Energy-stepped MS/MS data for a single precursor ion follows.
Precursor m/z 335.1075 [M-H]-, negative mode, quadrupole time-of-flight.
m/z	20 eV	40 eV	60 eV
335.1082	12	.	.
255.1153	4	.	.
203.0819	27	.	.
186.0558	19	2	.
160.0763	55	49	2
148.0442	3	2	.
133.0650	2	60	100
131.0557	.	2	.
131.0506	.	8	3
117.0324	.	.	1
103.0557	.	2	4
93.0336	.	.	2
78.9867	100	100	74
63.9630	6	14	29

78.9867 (CH3O2S-) dominates at low energy and 133.0650 (C9H9O-) at high energy.
- Elemental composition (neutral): C16H20N2O4S
- Name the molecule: 3-methanesulfonyl-N-[(3-methyl-1-benzofuran-2-yl)methyl]pyrrolidine-1-carboxamide
- Proposed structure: Cc1c(CNC(=O)N2CCC(S(C)(=O)=O)C2)oc2ccccc12
